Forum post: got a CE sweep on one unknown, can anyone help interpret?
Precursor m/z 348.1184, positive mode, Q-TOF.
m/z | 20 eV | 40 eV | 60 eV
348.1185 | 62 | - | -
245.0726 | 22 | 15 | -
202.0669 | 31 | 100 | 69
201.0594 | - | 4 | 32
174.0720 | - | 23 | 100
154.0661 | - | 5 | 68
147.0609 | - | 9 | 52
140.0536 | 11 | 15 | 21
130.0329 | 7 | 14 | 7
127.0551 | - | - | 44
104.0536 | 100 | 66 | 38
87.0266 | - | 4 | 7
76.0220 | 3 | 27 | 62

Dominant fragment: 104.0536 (C4H10NS+) at low energy, 174.0720 (C11H9FN+) at high energy.
Ion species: [M+H]+
What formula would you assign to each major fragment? 245.0726 C13H10FN2O2+; 202.0669 C12H9FNO+; 201.0594 C12H8FNO+; 174.0720 C11H9FN+; 104.0536 C4H10NS+; 76.0220 C2H6NS+
What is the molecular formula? C17H18FN3O2S
Proposed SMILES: O=C(NCc1cccnc1Oc1cccc(F)c1)N1CCSCC1
